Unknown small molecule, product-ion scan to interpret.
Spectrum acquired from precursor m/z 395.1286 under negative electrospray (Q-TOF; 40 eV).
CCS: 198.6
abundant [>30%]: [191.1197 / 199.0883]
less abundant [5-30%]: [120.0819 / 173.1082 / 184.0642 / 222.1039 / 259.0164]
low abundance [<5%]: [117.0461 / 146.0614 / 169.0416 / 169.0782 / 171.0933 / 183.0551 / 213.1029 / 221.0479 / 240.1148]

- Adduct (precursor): [M-H]-
- what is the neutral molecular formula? C21H21ClN4O2
- Name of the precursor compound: 2-[(5-chloro-6-oxo-1-phenyl-1,6-dihydropyridazin-4-yl)(methyl)amino]-N-(2,6-dimethylphenyl)acetamide
- Output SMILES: Cc1cccc(C)c1NC(=O)CN(C)c1cnn(-c2ccccc2)c(=O)c1Cl
